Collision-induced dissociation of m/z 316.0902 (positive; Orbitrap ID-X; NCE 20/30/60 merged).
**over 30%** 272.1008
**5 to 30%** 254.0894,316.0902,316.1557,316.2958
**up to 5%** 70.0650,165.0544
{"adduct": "[M+Na]+", "formula": "C13H15N3O5", "fragments": "272.1008 C12H15N3NaO3+; 254.0894 C12H13N3NaO2+; 70.0650 C4H8N+", "neutral_losses": "CO2 (carbon dioxide) to 272.1008", "class": "Benzene and substituted derivatives", "np_class": "Alkaloids; Anthranilic acid alkaloids; Anthranillic acid derivatives", "smiles": "C(N)(=O)c1ccccc1NC(=O)C(C)NC(=O)CC(=O)O", "name": "3-[[1-(2-carbamoylanilino)-1-oxopropan-2-yl]amino]-3-oxopropanoic acid", "reported_from": "Penicillium chrysogenum"}
